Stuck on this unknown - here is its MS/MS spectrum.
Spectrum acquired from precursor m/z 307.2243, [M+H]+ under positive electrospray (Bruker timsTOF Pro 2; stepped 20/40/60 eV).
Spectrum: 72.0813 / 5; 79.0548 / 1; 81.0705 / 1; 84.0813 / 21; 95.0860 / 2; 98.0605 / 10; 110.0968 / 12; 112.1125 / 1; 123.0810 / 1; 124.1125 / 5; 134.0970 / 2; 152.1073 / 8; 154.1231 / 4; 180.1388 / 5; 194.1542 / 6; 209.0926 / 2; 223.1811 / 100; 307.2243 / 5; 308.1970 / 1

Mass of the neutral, [M+H]+ basis: 307.2243 - 1.0073 = 306.2170 Da
10 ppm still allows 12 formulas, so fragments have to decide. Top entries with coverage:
C15H26N6O +0.7 ppm, 98%
C12H27FN6O2 -3.0 ppm, 86%
C13H31N4O2P -4.7 ppm, 33%
Most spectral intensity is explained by C15H26N6O; it sits at +0.7 ppm with RDBE 6.
Reading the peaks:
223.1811 C13H23N2O+, loss of C2H4N4
152.1073 C9H14NO+, loss of C6H13N5
110.0968 C7H12N+, loss of C8H15N5O
98.0605 C5H8NO+, loss of C10H19N5
84.0813 C5H10N+, loss of C10H17N5O
Fragment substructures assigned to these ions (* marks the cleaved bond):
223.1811 *CN1CCCC(CC(=O)N2CCCC2)CC1
98.0605 *C(=O)N1CCCC1
Best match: Cn1nnnc1CN1CCCC(CC(=O)N2CCCC2)CC1 [C15H26N6O]
